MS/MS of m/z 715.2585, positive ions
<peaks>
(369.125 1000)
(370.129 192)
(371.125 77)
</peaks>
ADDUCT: [2M+Na]+
FORMULA: C18H22N2O3S
INSTRUMENT: Bruker timsTOF Pro 2
COLLISION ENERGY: stepped 20/40/60 eV
CCS: 255.8
